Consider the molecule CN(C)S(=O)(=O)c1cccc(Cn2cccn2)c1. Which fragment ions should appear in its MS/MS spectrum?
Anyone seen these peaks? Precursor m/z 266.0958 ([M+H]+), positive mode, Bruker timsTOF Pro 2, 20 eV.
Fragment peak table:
91.0549 31 C7H7+
149.0841 2
150.0916 6
155.0165 79 C7H7O2S+
198.0587 100 C9H12NO2S+
266.0963 25 C12H16N3O2S+
